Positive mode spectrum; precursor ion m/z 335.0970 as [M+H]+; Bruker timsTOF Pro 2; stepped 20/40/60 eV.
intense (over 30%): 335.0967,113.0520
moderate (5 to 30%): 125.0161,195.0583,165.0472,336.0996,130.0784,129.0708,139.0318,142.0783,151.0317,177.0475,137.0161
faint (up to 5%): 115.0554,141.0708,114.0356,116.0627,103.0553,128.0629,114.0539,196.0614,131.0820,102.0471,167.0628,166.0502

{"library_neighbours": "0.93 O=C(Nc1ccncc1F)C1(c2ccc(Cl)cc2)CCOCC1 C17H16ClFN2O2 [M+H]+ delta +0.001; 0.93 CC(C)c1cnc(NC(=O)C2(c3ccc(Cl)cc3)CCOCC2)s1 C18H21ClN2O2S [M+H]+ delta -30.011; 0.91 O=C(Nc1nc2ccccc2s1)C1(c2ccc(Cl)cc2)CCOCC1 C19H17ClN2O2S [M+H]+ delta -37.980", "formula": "C17H16ClFN2O2", "fragments": "113.0520 C5H6FN2+", "smiles": "O=C(Nc1ccncc1F)C1(c2cccc(Cl)c2)CCOCC1"}
